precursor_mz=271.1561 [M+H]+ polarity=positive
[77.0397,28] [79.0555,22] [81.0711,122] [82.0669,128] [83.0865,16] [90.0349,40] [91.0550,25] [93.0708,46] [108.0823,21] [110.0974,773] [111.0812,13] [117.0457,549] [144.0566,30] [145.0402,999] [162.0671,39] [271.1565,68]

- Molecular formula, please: C15H18N4O
- Report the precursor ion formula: C15H19N4O+
- Canonical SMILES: O=C(NC12CCCC1NCC2)c1cc2cccn2cn1
- Instrument: Bruker timsTOF Pro 2
- CE: 40 eV
- CCS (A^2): 164.9
